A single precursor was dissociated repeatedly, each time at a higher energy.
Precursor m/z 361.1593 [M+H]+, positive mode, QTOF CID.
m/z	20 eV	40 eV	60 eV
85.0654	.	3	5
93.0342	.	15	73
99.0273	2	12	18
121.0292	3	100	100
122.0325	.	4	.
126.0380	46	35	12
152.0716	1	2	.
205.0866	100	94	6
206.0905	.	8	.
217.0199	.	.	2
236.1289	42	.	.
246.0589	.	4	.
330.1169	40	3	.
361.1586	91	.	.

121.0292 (C7H5O2+) becomes the base peak at high energy, while 205.0866 (C12H13O3+) holds that role at low energy.
Assign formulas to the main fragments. 330.1169 C18H20NO3S+, 236.1289 C13H18NO3+, 205.0866 C12H13O3+, 126.0380 C6H8NS+, 121.0292 C7H5O2+, 93.0342 C6H5O+
Empirical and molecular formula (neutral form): C19H24N2O3S
Suggested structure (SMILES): CCc1cnc(CN(C)C(=O)c2cccc(OCC3CCCO3)c2)s1
